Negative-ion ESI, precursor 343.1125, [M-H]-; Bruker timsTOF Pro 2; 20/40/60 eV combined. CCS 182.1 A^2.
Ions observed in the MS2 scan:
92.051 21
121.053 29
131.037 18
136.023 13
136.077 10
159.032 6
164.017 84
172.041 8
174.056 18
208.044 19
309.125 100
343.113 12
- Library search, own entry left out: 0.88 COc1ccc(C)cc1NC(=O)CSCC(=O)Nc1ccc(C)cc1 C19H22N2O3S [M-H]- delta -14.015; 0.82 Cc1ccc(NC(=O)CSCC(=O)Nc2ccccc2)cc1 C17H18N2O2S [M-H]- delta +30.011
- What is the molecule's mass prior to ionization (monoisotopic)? 344.1195
- Possible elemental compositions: C18H20N2O3S (+0.9 ppm), C16H22F2N2S2 (+1.5 ppm), C17H25ClO3S (-4.4 ppm), C14H21F4O3P (+9.7 ppm); 81 CHNOPSFCl formulas within 10 ppm
- Identify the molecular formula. C18H20N2O3S
- Structure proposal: COc1ccc(C)cc1NC(=O)CSCC(=O)Nc1ccccc1
- Exam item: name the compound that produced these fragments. N-(2-methoxy-5-methylphenyl)-2-{[(phenylcarbamoyl)methyl]sulfanyl}acetamide
